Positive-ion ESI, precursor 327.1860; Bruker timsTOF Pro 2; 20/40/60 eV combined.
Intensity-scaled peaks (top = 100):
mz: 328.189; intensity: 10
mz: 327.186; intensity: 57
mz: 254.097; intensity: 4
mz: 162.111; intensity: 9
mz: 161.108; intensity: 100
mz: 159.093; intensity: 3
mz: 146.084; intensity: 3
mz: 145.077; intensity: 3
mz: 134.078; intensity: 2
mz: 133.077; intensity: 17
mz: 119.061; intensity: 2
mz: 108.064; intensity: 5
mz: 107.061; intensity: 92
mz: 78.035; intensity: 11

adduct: [M+H]+
formula: C15H26N4O2S
smiles: CC(C)N(C)S(=O)(=O)N(C)C1CCN(c2ccccn2)CC1
name: methyl({methyl[1-(pyridin-2-yl)piperidin-4-yl]sulfamoyl})(propan-2-yl)amine
